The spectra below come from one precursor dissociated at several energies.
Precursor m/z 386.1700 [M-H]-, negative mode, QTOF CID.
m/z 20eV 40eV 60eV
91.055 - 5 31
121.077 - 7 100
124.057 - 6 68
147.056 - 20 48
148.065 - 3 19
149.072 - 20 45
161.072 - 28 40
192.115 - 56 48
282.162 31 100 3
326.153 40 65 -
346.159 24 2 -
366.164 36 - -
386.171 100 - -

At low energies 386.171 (C18H23F3N3O3-) dominates the spectrum; 121.077 (C7H9N2-) does so at high energies.
Elemental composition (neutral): C18H24F3N3O3
Which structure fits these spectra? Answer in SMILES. Cc1nn(CC(F)(F)F)c(C)c1C(C)C(=O)NC1CC2CC(C(=O)O)CC21
